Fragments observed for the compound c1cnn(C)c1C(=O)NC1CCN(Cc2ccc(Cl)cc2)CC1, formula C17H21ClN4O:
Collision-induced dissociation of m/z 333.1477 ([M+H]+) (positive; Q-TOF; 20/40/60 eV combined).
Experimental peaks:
89.039:6 99.000:3 125.016:100 208.090:9 333.149:71
Collision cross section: 179.5
